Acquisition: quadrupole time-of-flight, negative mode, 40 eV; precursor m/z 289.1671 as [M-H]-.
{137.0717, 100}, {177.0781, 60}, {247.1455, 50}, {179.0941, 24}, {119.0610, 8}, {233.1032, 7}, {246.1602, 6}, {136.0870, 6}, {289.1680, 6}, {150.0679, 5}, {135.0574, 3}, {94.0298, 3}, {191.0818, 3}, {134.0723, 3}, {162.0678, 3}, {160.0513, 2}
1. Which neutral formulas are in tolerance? C15H22N4O2 (+0.3 ppm), C10H23ClN8 (+3.3 ppm), C15H27FO2S (+9.6 ppm); 13 CHNOPSFCl formulas within 10 ppm
2. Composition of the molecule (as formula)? C15H22N4O2
3. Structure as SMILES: C=C(C)CC(C)C(=O)N1CCC(c2cc(O)nc(N)n2)C1
